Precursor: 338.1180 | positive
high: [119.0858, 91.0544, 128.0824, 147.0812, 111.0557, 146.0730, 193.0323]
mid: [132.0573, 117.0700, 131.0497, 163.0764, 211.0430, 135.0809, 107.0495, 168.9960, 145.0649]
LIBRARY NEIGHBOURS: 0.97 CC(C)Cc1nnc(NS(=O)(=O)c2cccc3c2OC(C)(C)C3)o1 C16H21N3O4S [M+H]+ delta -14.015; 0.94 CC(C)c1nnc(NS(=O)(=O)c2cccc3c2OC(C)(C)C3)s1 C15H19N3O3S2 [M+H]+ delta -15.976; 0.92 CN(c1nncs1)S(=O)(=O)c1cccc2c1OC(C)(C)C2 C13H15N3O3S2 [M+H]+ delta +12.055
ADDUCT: [M+H]+
FORMULA: C15H19N3O4S
DIAGNOSTIC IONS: 91.0544 = benzyl/tropylium
SMILES: CCCc1nnc(NS(=O)(=O)c2cccc3c2OC(C)(C)C3)o1
INSTRUMENT: Bruker timsTOF Pro 2
COLLISION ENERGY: 40 eV
CCS: 175.1
